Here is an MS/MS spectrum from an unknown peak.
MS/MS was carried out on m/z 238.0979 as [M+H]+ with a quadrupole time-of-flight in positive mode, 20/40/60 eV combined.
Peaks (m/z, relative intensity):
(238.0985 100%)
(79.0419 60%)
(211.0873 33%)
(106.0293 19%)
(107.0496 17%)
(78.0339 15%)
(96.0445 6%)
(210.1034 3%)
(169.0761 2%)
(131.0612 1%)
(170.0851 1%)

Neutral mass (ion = [M+H]+): 238.0979 - 1.0073 = 237.0906 Da.
Mass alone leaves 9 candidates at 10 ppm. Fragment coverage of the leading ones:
C14H11N3O +1.7 ppm, 100%
C11H12FN3O2 -3.1 ppm, 76%
C12H16NO2P -5.2 ppm, 74%
C13H16ClNO -6.0 ppm, 74%
Formula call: C14H11N3O | +1.7 ppm | RDBE 11
Top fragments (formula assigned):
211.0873 C13H11N2O+, loss of hydrogen cyanide (CHN)
106.0293 C6H4NO+, loss of C8H8N2
79.0419 C5H5N+, loss of C9H7N2O
78.0339 C5H4N+, loss of C9H8N2O
Final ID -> N#CCc1ccc(NC(=O)c2ccncc2)cc1 | C14H11N3O
